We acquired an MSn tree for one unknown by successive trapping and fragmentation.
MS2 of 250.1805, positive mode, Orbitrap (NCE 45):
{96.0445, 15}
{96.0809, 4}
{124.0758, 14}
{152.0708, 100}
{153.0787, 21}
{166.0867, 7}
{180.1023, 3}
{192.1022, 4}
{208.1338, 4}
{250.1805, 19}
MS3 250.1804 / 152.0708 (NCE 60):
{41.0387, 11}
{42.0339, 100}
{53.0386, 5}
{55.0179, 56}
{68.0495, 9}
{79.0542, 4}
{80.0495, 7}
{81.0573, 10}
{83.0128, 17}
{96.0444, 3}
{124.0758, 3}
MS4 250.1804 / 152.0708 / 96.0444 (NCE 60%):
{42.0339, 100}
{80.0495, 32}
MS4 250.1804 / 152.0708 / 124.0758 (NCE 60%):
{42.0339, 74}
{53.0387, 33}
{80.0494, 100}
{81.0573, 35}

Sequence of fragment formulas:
C15H24NO2+, minus C7H14 gives C8H10NO2+, minus C3H4O gives C5H6NO+
C15H24NO2+, minus C7H14 gives C8H10NO2+, minus CO gives C7H10NO+
{"adduct": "[M+H]+", "formula": "C15H23NO2", "smiles": "Oc1[nH]c(CC=C(C)C)c(CCCC)c(=O)c1C"}
